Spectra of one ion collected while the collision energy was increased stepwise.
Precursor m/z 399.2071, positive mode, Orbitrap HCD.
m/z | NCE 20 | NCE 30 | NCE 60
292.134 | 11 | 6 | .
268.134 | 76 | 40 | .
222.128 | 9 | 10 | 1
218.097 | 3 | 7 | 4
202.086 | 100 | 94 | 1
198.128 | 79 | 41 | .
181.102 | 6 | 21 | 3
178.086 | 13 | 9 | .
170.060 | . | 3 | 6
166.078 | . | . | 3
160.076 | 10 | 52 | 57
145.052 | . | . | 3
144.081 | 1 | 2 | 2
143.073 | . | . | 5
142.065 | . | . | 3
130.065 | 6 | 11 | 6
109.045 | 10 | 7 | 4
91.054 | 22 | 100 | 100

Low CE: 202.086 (C12H12NO2+) most intense. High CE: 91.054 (C7H7+) most intense.
Q: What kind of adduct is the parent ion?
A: [M+H]+
Q: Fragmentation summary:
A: 292.134 C19H18NO2+, 268.134 C17H18NO2+, 202.086 C12H12NO2+, 198.128 C14H16N+, 181.102 C14H13+, 178.086 C10H12NO2+, 160.076 C10H10NO+, 130.065 C9H8N+
Q: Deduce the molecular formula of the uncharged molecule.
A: C26H26N2O2
Q: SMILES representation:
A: COC(=O)C(Cc1c[nH]c2ccccc12)N(Cc1ccccc1)Cc1ccccc1
Q: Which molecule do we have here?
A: TRPM8 antagonist 2
